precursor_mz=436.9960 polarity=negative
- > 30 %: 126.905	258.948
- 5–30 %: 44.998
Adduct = [M+HCOO]-
Neutral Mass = 391.9982
Formula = C11H13IN4O4
Precursor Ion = C12H14IN4O6-
Class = Pyrrolopyrimidine nucleosides and nucleotides
Smiles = Nc1ncnc2c1c(I)cn2C1OC(CO)C(O)C1O
Name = 5-Iodotubercidin
Instrument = Orbitrap ID-X
Collision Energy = NCE 60%
